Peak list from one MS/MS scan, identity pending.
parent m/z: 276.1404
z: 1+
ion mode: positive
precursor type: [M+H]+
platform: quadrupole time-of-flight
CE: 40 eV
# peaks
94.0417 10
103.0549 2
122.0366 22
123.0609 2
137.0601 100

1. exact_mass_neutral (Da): 275.1322
2. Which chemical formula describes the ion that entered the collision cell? C16H19FNO2+
3. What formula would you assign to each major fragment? 137.0601 C8H9O2+, 122.0366 C7H6O2+, 94.0417 C6H6O+
4. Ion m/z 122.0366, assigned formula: C7H6O2+
5. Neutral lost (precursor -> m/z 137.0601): C8H10FN
6. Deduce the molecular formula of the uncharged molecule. C16H18FNO2
7. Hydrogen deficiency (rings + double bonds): 8
8. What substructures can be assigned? phenol; methoxy; secondary amine; benzene ring; aryl fluoride
9. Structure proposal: COc1ccc(CNC(C)c2ccccc2F)cc1O
